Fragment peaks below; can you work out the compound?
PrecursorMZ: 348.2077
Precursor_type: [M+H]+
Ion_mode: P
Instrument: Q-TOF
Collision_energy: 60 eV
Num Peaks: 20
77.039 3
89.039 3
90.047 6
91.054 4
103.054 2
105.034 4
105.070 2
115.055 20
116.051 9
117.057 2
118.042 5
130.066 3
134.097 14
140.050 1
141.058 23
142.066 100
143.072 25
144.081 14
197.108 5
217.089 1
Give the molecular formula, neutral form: C22H25N3O
Suggested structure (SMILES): CCN(Cc1ccc(C(=O)N(C)C)cc1)Cc1ccc2ncccc2c1
